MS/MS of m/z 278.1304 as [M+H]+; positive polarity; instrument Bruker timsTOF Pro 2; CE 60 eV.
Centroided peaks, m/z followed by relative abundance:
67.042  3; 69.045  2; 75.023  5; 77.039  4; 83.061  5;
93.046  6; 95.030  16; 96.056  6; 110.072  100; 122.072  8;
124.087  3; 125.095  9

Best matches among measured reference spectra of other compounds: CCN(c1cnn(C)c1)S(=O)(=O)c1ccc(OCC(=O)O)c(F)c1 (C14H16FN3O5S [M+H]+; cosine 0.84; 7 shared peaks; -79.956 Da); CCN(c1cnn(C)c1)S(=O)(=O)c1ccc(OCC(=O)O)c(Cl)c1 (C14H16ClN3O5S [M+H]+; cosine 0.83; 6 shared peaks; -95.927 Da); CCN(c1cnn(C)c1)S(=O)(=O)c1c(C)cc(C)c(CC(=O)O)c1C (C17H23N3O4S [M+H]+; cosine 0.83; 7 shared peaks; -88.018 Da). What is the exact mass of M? 277.1227. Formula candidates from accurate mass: C14H16FN3O2 (+1.7 ppm), C12H21FNO3P (-4.3 ppm), C14H19N3OS (-6.3 ppm), C8H18F3N3O4 (-6.6 ppm); 17 CHNOPSFCl formulas within 10 ppm. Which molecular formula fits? C14H16FN3O2. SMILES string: CC(C)c1cc(NC(=O)COc2ccc(F)cc2)[nH]n1.
